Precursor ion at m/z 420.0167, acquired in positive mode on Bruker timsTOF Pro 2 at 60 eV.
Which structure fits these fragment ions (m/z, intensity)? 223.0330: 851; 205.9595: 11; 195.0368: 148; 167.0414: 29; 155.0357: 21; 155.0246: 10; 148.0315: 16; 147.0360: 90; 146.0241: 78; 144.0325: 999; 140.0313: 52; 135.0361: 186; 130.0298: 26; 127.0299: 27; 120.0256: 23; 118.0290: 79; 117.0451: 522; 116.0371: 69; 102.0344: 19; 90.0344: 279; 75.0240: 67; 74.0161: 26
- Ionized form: [M+H]+
- From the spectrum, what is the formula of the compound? C18H12BrF2N3O2
- Top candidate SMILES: O=C(c1ccc(-c2noc(C(F)F)n2)cc1)N1CCc2ccc(Br)cc21
- What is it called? 6-bromo-1-{4-[5-(difluoromethyl)-1,2,4-oxadiazol-3-yl]benzoyl}-2,3-dihydro-1H-indole
